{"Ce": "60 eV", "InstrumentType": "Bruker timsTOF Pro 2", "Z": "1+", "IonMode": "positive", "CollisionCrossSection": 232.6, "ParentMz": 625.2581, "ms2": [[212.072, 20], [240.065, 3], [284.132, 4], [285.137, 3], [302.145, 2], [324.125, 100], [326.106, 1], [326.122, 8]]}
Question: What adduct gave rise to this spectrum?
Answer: [2M+Na]+
Question: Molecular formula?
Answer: C14H23NO4S
Question: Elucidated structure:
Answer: O=C(N1CCCC2(CCS(=O)(=O)C2)C1)C1(O)CCCC1
